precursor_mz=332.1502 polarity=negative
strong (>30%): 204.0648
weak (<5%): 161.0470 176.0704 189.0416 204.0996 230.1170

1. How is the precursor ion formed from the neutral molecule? [M-H]-
2. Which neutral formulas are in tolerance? C18H23NO5 (-0.4 ppm), C9H25F2N7S2 (-1.8 ppm), C11H26ClF2N5S (+2.8 ppm), C13H23F4NO4 (+3.5 ppm); 20 CHNOPSFCl formulas within 5 ppm
3. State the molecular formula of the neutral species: C18H23NO5
4. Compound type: Benzenoids > Benzene and substituted derivatives > Anilides
5. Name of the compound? N-(4-methoxyphenyl)-7,7-dimethyl-2-oxo-1,8-dioxaspiro[4.5]decane-4-carboxamide
6. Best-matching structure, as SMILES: c1cc(NC(=O)C2CC(=O)OC23CCOC(C)(C)C3)ccc1OC
7. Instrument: Orbitrap ID-X
8. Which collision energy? 20% (normalized)
